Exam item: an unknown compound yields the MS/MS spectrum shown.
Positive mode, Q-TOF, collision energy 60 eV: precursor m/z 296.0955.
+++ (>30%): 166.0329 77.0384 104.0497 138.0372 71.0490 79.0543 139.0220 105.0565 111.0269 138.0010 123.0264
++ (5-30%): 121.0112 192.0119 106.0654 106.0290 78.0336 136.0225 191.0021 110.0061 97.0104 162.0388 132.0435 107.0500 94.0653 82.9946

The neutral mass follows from [M+H]+ as 296.0955 - 1.0073 = 295.0882 Da.
37 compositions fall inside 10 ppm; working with C14H17NO4S (+1.3 ppm; RDBE 7).
With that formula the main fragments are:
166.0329 C8H8NOS+, loss of C6H10O3
139.0220 C7H7OS+, loss of C7H11NO3
138.0372 C7H8NS+, loss of C7H10O4
138.0010 C6H4NOS+, loss of C8H14O3
123.0264 C7H7S+, loss of C7H11NO4
111.0269 C6H7S+, loss of C8H11NO4
71.0490 C4H7O+, loss of C10H11NO3S
Pieces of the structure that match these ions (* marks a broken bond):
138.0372 *Nc1sc2c(c1*)CCC2
123.0264 *c1sc2c(c1*)CCC2
71.0490 *C1CCCO1
We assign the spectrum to methyl 2-(oxolane-2-amido)-4H,5H,6H-cyclopenta[b]thiophene-3-carboxylate, formula C14H17NO4S, SMILES COC(=O)c1c(NC(=O)C2CCCO2)sc2c1CCC2.
